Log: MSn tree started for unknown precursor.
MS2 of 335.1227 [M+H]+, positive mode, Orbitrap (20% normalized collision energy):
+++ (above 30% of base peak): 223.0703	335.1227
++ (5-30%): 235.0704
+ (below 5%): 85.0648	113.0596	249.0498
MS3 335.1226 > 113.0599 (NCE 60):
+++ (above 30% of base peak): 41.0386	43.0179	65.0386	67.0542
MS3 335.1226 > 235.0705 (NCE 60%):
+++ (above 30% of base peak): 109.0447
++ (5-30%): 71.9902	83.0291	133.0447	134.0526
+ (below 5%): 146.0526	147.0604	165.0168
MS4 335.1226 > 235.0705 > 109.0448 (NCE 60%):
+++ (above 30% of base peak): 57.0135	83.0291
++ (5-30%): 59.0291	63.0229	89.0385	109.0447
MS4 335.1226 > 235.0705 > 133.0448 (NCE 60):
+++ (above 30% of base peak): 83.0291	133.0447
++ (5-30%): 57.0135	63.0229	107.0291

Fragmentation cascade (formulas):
C17H20FN2O2S+ -(C11H11FN2S)-> C6H9O2+
C17H20FN2O2S+ -(C5H8O2)-> C12H12FN2S+ -(C5H6N2S)-> C7H6F+
Formula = C17H19FN2O2S
Smiles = Cc1nc(NC(=O)C2CCCOC2)sc1Cc1ccc(F)cc1
